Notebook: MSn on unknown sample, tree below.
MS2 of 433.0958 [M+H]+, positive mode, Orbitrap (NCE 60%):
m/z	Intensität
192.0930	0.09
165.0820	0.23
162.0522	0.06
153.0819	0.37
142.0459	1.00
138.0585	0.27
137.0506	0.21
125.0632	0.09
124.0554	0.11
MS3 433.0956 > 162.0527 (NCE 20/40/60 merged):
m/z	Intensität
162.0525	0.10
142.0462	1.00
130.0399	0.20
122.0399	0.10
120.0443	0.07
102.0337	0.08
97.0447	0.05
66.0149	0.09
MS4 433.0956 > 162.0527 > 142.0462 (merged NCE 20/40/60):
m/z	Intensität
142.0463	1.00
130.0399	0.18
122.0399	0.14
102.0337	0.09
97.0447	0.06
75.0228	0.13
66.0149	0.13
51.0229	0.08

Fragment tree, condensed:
C17H17F4N4O3S+ -(C10H10FN3O3S)-> C7H7F3N+ -(FH)-> C7H6F2N+
FORMULA	C17H16F4N4O3S
SMILES	CN1c2ccc(F)cc2N(CCNC(=O)Nc2ccccc2C(F)(F)F)S1(=O)=O
